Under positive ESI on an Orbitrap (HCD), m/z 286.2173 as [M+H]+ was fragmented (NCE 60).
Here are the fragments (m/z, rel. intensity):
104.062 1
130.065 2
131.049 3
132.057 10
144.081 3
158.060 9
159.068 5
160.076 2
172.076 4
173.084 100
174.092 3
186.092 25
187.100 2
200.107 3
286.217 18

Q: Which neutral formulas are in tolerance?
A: C16H28FNO2 (-1.3 ppm), C19H27NO (+2.7 ppm), C9H25F2N7O (+4.1 ppm)
Q: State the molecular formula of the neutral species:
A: C19H27NO
Q: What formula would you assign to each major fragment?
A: 186.092 C12H12NO+, 173.084 C11H11NO+, 172.076 C11H10NO+, 159.068 C10H9NO+, 158.060 C10H8NO+
Q: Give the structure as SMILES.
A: CCCCCCCCCc1cc(=O)c2ccccc2n1C
Q: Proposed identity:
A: 1-Methyl-2-nonylquinolin-4(1H)-one
Q: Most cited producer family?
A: Rutaceae
